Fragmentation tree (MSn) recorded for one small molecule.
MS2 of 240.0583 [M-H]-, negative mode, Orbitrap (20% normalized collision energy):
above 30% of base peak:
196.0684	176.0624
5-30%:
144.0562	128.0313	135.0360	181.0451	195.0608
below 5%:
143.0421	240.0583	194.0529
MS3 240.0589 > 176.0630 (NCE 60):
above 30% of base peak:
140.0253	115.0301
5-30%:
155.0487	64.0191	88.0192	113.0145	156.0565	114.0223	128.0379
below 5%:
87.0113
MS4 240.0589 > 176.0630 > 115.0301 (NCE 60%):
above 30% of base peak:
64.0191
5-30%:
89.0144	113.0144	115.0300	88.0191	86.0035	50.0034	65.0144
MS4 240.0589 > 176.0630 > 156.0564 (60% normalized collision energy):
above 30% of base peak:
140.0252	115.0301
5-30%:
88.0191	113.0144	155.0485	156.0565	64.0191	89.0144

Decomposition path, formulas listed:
C10H8F2N3O2- -(CHFO2)-> C9H7FN3- -(C2H4FN)-> C7H3N2-
C10H8F2N3O2- -(CHFO2)-> C9H7FN3- -(FH)-> C9H6N3-
FORMULA	C10H9F2N3O2
SMILES	Cc1nn(CC(=O)O)c2nc(C(F)F)ccc12
